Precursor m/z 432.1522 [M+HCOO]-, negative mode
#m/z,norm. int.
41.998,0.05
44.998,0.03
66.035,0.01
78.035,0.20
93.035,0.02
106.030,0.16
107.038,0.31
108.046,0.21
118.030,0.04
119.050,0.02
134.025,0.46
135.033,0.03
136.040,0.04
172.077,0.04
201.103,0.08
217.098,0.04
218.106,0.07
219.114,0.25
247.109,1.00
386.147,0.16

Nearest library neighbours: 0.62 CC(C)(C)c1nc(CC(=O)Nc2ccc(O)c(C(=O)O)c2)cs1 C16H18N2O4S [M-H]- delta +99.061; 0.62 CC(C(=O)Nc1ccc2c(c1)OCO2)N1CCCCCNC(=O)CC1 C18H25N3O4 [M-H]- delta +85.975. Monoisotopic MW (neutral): 387.1543. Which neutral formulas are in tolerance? C18H21N5O5 (-0.7 ppm), C10H23ClFN9O4 (-1.4 ppm), C8H22ClF4N9O2 (+4.9 ppm); 45 CHNOPSFCl formulas within 5 ppm. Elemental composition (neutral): C18H21N5O5. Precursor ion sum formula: C19H22N5O7-. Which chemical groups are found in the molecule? amide; urea; benzene ring; piperidine. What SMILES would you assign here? Cc1noc(CNC(=O)N2CCC(C(=O)Nc3ccc4c(c3)OCO4)CC2)n1. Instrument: Orbitrap ID-X, MSn scans merged into one pseudo-MS2. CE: NCE 15/20/40/60 merged.
